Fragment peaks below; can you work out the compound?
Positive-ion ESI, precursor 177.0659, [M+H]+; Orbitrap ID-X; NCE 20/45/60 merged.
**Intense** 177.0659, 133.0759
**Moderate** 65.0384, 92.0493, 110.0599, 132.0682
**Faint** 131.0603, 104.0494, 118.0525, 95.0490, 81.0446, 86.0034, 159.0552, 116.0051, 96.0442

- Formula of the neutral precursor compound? C9H8N2O2
- Which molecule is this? 5-Methylimidazo[1,2-a]pyridine-3-carboxylic acid
- Annotation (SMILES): c1(C(=O)O)cnc2cccc(C)n12
